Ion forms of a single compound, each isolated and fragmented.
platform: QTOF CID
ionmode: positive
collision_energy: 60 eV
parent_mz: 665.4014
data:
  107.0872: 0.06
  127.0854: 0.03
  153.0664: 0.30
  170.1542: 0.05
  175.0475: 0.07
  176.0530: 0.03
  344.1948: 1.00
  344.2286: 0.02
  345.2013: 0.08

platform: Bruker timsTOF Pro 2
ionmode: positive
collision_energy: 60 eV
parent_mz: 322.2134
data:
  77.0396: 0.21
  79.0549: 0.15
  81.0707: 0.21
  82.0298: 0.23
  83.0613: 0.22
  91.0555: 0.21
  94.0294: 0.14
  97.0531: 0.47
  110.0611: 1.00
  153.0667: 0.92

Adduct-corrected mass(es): 321.2061 from 665.4014 as [2M+Na]+, 321.2061 from 322.2134 as [M+H]+.
Write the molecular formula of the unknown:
C17H27N3O3
Write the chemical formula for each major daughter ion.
from the [M+H]+ precursor, 153.0667 C7H9N2O2+; 110.0611 C6H8NO+; 97.0531 C5H7NO+; 83.0613 C4H7N2+; 82.0298 C4H4NO+
Report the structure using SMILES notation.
Cc1cc(CCNC(=O)N2CC3(CCOCC3)C2C(C)C)on1
